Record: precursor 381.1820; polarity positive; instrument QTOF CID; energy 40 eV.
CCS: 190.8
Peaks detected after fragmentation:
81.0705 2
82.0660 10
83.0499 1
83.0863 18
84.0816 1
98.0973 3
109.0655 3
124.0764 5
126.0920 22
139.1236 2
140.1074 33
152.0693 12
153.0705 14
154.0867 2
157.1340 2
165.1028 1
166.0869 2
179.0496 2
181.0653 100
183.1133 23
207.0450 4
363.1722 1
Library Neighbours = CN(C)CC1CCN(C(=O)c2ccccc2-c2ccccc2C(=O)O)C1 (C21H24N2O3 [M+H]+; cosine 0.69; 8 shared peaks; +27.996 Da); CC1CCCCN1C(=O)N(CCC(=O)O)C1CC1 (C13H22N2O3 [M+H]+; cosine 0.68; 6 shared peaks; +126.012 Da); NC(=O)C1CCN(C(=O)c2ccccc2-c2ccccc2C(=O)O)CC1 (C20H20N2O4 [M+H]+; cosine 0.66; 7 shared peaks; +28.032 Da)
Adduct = [M+H]+
Candidate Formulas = C22H24N2O4 (+2.9 ppm), C16H29FN2O5S (-8.9 ppm), C14H23F3N6O3 (-9.6 ppm); 82 CHNOPSFCl formulas within 10 ppm
Formula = C22H24N2O4
Fragments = 183.1133 C9H15N2O2+; 181.0653 C13H9O+; 153.0705 C12H9+; 152.0693 C8H10NO2+; 140.1074 C8H14NO+; 126.0920 C7H12NO+; 83.0863 C6H11+; 82.0660 C5H8N+
Groups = carboxylic acid; amide; benzene ring; piperidine
Smiles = CNC(=O)CC1CCN(C(=O)c2ccccc2-c2ccccc2C(=O)O)CC1
